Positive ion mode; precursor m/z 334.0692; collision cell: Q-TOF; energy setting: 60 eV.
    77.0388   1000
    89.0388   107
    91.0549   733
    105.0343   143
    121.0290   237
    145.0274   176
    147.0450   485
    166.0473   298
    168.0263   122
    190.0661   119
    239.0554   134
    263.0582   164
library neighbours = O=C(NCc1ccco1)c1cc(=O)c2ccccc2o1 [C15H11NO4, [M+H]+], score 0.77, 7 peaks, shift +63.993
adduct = [M+H]+
formula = C17H10F3NO3
groups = amide, benzene ring, trifluoromethyl
smiles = O=C(Nc1cccc(C(F)(F)F)c1)c1cc(=O)c2ccccc2o1
name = 4-oxo-N-[3-(trifluoromethyl)phenyl]-4H-chromene-2-carboxamide
